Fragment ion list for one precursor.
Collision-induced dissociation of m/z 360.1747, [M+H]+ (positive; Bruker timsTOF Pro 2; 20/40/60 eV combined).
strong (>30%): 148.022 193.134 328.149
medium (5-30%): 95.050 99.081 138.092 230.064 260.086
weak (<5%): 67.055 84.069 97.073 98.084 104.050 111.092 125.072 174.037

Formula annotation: C19H25N3O2S. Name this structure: 1-{4-[(1,3-benzothiazol-2-yl)methyl]piperazin-1-yl}-2-cyclopropyl-2-methoxypropan-1-one. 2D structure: COC(C)(C(=O)N1CCN(Cc2nc3ccccc3s2)CC1)C1CC1.
